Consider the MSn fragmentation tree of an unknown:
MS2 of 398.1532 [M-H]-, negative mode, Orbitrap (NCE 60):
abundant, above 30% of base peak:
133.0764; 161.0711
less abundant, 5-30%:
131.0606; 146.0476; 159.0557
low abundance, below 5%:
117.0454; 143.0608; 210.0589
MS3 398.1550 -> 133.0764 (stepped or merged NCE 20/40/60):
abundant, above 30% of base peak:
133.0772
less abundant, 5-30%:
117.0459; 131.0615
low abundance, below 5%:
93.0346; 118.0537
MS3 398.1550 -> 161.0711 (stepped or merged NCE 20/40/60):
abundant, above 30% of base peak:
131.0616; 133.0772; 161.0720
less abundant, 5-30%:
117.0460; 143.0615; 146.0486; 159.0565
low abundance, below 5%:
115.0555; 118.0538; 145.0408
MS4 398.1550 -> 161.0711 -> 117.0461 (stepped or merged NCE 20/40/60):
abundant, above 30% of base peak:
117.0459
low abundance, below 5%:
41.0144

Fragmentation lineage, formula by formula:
C21H24N3O3S- -(C13H15NO3S)-> C8H9N2-
C21H24N3O3S- -(C12H15NO2S)-> C9H9N2O- -(C2H4O)-> C7H5N2-
What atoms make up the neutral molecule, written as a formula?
C21H25N3O3S
Candidate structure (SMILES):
Cc1nn(CCNS(=O)(=O)c2ccc3c(c2)CCCC3)c(C)c1-c1ccco1
